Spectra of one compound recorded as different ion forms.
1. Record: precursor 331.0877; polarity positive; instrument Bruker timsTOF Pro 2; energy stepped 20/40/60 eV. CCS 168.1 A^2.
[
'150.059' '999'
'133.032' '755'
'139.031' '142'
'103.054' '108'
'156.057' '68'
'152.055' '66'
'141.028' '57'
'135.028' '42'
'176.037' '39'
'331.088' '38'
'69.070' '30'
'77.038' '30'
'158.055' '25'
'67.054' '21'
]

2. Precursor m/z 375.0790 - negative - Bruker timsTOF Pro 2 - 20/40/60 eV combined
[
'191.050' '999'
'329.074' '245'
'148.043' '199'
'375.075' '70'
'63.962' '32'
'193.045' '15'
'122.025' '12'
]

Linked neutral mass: 330.0804 from 331.0877 as [M+H]+, 330.0808 from 375.0790 as [M+HCOO]-
1. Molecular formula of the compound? C14H19ClN2O3S
2. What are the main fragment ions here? from the [M+H]+ precursor, 156.057 C8H11ClN+; 150.059 C5H12NO2S+; 139.031 C8H8Cl+; 133.032 C5H9O2S+; 103.054 C8H7+
3. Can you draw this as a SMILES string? O=C(NCCc1cccc(Cl)c1)NCC1CCS(=O)(=O)C1
